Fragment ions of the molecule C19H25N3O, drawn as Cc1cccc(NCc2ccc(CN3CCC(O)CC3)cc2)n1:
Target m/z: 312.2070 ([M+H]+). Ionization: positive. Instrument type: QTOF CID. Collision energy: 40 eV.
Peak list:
strong (>30%): 211.1234 [C14H15N2+]
medium (5-30%): 186.1282 [C13H16N+] 105.0702 [C8H9+] 119.0735 [C8H9N+] 204.1383 [C13H18NO+] 92.0496 [C6H6N+] 160.1126 [C11H14N+] 113.0835 [C6H11NO+] 91.0543 [C7H7+] 146.0964 [C10H12N+] 93.0571 [C6H7N+] 158.0969 [C11H12N+]
CCS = 181.5
